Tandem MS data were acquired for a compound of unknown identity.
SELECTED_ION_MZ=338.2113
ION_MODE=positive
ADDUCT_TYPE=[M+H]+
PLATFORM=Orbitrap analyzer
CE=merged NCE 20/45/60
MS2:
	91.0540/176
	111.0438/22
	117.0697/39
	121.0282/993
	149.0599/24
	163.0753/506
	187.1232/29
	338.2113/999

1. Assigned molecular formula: C22H27NO2
2. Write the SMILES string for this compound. CCCOc1ccc(C(=O)N2CCC(Cc3ccccc3)CC2)cc1
